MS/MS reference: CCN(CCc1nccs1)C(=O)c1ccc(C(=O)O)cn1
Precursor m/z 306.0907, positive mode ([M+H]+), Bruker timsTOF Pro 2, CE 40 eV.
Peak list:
112.022 (100.0%)
122.024 (32.6%)
149.035 (16.2%)
150.019 (6.1%)
177.066 (3.3%)
140.034 (3.0%)
CCS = 170.1
